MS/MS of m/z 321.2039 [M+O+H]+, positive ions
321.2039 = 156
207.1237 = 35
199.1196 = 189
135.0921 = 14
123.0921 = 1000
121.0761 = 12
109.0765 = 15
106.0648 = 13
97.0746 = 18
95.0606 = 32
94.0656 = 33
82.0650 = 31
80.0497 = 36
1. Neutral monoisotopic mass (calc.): 304.2012
2. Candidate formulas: C17H27F3O (+1.0 ppm), C15H24N6O (+1.8 ppm), C12H25FN6O2 (-2.0 ppm), C14H28N2O5 (+6.2 ppm), C12H28N6OS (-9.3 ppm); 13 CHNOPSFCl formulas within 10 ppm
3. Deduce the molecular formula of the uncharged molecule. C15H24N6O
4. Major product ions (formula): 207.1237 C10H15N4O+, 123.0921 C7H11N2+, 95.0606 C5H7N2+, 94.0656 C6H8N+, 82.0650 C5H8N+, 80.0497 C5H6N+
5. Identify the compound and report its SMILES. COC1CN(CCn2nc(C)cc2C)CC1c1cn(C)nn1
6. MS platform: Bruker timsTOF Pro 2
7. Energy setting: 20/40/60 eV combined
8. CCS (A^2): 176.3
